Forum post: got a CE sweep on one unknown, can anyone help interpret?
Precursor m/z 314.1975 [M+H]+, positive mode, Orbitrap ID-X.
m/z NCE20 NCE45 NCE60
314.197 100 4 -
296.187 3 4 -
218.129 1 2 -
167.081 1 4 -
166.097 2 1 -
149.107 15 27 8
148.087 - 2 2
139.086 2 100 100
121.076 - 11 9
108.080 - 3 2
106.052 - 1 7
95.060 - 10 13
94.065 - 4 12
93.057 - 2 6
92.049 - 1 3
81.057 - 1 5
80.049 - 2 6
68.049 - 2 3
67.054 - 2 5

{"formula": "C17H23N5O", "smiles": "CN(C)c1ccnc(C(=O)N2CCCCC2c2ccnn2C)c1"}
